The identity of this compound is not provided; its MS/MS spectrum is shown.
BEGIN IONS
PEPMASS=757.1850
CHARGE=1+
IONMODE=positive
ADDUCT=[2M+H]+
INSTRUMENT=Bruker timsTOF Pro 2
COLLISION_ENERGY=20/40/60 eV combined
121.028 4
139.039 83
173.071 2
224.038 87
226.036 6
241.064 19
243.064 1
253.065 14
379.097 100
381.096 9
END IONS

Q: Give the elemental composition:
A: C17H18N2O6S
Q: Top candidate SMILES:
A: c12cc(C(=O)NCc3cc(C(=O)O)c(C)o3)ccc1N(S(C)(=O)=O)CC2
